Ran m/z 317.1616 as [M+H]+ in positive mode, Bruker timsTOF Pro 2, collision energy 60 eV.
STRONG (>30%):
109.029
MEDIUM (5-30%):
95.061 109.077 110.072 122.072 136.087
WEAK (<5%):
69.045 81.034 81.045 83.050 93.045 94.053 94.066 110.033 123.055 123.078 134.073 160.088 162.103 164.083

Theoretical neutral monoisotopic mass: 316.1535. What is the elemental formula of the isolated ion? C16H21N4O3+. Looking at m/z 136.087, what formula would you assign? C7H10N3+. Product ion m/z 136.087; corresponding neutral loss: C9H11NO3. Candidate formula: C16H20N4O3. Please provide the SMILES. Cc1nccc(NC2COCCC2NC(=O)c2ccoc2C)n1.
